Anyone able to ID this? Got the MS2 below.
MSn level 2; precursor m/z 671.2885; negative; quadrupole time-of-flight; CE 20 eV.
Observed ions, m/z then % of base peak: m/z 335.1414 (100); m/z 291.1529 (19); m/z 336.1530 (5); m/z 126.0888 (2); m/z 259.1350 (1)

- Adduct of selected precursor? [2M-H]-
- Fragmentation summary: 335.1414 C17H20FN2O4-
- Interpret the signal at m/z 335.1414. C17H20FN2O4-
- Chemical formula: C17H21FN2O4
- Double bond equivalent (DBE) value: 8
- What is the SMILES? CC(NC(=O)CN1CCCCCC1=O)(C(=O)O)c1ccc(F)cc1
